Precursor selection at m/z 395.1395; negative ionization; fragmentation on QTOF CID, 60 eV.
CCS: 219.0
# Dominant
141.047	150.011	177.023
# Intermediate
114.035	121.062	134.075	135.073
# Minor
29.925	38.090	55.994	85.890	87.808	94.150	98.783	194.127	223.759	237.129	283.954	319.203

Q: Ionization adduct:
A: [M-H]-
Q: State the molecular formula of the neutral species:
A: C20H21ClN6O
Q: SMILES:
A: O=C(c1ccn(-c2ccccc2Cl)n1)N1CCCC(c2n[nH]c(C3CC3)n2)C1
Q: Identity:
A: 1-[1-(2-chlorophenyl)-1H-pyrazole-3-carbonyl]-3-(5-cyclopropyl-1H-1,2,4-triazol-3-yl)piperidine
